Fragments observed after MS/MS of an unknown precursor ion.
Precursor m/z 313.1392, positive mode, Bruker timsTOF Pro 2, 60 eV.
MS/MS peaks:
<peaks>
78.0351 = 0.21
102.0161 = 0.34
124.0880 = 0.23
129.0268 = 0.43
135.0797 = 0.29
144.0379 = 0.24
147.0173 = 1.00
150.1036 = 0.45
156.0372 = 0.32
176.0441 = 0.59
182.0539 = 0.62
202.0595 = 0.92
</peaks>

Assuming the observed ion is [M+H]+, M is 313.1392 - 1.0073 = 312.1319 Da.
Formula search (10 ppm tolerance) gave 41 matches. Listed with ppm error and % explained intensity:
C8H21FN8S2 +1.5 ppm, 82%
C13H15F3N6 +2.9 ppm, 100%
C10H16N8O4 +7.9 ppm, 84%
The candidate C13H15F3N6 wins on explained fragment intensity; error +2.9 ppm, RDBE 8.
Key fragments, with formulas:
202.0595 C8H7F3N3+, loss of C5H9N3
182.0539 C8H6F2N3+, loss of C5H10FN3
176.0441 C6H5F3N3+, loss of C7H11N3
156.0372 C6H4F2N3+, loss of C7H12FN3
150.1036 C8H12N3+, loss of C5H4F3N3
147.0173 C5H2F3N2+, loss of C8H14N4
144.0379 C5H4F2N3+, loss of C8H12FN3
129.0268 C5H3F2N2+, loss of C8H13FN4
124.0880 C6H10N3+, loss of C7H6F3N3
Explained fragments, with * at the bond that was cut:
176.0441 *C(*)Nc1nccc(C(F)(F)F)n1
150.1036 *C1CCc2nnc(CC)n2C1
147.0173 *c1nccc(C(F)(F)F)n1
The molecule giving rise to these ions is c1(NC2CCc3nnc(CC)n3C2)nccc(C(F)(F)F)n1 (C13H15F3N6).
